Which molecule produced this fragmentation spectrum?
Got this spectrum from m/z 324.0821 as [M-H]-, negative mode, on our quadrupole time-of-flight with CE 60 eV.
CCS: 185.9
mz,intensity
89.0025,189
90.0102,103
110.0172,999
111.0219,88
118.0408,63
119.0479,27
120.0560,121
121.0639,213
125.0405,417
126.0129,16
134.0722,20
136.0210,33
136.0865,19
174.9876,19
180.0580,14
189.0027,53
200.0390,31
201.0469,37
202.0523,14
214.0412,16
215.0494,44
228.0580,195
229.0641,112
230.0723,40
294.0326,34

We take [M-H]-, so the intact neutral weighs 324.0821 + 1.0073 = 325.0894 Da.
Mass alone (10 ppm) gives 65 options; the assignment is C14H16FN3O3S, error -0.8 ppm, RDBE 8.
What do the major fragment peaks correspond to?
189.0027 C7H6FO3S-, loss of C7H9N3
125.0405 C7H6FO-, loss of C7H9N3O2S
120.0560 C6H6N3-, loss of C8H9FO3S
118.0408 C6H4N3-, loss of C8H11FO3S
89.0025 C6HO-, loss of C8H14FN3O2S
Rough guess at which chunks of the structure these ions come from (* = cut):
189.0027 *S(=O)(=O)c1ccc(F)c(OC)c1
125.0405 *c1ccc(F)c(OC)c1
The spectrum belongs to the C14H16FN3O3S compound O(C)c1cc(S(=O)(=O)Nc2ccc(N(C)C)nc2)ccc1F.
Positional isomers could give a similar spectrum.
